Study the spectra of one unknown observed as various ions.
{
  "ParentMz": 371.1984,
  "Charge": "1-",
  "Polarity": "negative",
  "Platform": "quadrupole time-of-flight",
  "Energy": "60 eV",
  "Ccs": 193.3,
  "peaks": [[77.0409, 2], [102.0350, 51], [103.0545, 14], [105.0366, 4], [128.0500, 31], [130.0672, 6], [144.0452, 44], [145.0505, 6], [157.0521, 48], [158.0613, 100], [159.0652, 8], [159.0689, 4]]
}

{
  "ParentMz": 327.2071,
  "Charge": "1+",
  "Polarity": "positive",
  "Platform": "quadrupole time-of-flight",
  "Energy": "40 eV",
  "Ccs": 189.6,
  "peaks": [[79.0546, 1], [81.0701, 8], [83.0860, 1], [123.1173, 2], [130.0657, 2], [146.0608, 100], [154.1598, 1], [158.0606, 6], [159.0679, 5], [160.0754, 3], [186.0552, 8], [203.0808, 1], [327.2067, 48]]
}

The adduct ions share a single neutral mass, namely 326.2002 from 371.1984 as [M+HCOO]-, 326.1998 from 327.2071 as [M+H]+.
1. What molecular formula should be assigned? C20H26N2O2
2. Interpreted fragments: from the [M+H]+ precursor, 186.0552 C11H8NO2+, 159.0679 C10H9NO+, 158.0606 C10H8NO+, 146.0608 C9H8NO+, 81.0701 C6H9+
3. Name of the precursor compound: N-(3-cyclohexylpropyl)-2-(4-oxo-1,4-dihydroquinolin-1-yl)acetamide
4. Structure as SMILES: O=C(Cn1ccc(=O)c2ccccc21)NCCCC1CCCCC1
